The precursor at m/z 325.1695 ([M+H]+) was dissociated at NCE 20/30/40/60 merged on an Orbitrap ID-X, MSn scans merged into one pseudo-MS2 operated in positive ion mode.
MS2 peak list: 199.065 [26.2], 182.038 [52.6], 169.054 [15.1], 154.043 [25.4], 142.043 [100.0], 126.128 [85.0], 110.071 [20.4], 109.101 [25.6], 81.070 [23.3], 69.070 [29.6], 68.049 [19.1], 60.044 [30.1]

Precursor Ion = C15H25N4O2S+
Fragments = 182.038 C7H8N3OS+, 142.043 C5H8N3S+, 126.128 C8H16N+, 69.070 C5H9+, 60.044 C2H6NO+
Formula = C15H24N4O2S
Rdbe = 6
Groups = amide
Smiles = CC1CCCC(NC(=O)C[S+]([O-])c2n[nH]c(C3CC3)n2)C1C
Name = 2-[(5-cyclopropyl-1H-1,2,4-triazol-3-yl)sulfinyl]-N-(2,3-dimethylcyclohexyl)acetamide
